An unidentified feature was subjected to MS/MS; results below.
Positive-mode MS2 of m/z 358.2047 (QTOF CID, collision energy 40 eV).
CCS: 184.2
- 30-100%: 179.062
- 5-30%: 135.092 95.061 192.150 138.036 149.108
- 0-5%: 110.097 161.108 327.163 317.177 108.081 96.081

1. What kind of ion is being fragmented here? [M+H]+
2. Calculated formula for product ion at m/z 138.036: C7H5FNO+
3. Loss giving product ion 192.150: C8H7FN2O
4. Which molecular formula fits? C19H24FN5O
5. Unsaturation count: 10
6. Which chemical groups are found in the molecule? tertiary amine, benzene ring, piperidine, pyrazole, aryl fluoride
7. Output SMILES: CN(CC1CCCN(C)C1c1cnn(C)c1)c1nc2cc(F)ccc2o1
